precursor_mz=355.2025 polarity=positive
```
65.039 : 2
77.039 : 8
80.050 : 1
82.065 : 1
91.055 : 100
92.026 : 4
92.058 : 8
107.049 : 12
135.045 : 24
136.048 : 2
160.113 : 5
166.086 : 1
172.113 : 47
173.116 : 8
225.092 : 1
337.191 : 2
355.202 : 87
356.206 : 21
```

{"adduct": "[M+H]+", "formula": "C21H26N2O3", "smiles": "COc1cccc(C(=O)N(C)CC2(O)CCN(Cc3ccccc3)C2)c1", "instrument": "Bruker timsTOF Pro 2", "collision_energy": "20/40/60 eV combined", "ccs": "184.9"}
